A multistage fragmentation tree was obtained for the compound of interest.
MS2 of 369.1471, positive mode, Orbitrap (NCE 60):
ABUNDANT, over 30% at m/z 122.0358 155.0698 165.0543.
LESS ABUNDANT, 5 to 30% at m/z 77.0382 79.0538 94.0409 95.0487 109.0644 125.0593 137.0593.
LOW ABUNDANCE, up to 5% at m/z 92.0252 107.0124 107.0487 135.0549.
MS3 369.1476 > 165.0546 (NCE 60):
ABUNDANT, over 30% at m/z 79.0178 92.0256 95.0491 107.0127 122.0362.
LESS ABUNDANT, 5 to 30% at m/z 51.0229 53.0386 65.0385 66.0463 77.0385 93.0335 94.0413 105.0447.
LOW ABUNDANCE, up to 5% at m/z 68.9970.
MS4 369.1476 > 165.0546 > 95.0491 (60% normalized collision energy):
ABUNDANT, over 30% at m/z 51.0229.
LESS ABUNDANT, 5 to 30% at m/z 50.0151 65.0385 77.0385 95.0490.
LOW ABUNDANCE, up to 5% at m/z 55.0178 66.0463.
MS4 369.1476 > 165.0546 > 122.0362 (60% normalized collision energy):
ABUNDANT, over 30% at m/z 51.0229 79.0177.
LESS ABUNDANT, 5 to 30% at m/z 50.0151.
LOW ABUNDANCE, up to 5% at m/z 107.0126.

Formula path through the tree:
C17H25N2O5S+ -(C8H16N2O2S)-> C9H9O3+ -(C3H2O2)-> C6H7O+
C17H25N2O5S+ -(C8H16N2O2S)-> C9H9O3+ -(C2H3O)-> C7H6O2+
adduct: [M+H]+
formula: C17H24N2O5S
smiles: O=C(c1cc(OC)cc(OC)c1)N1CCN(C2CCS(=O)(=O)C2)CC1
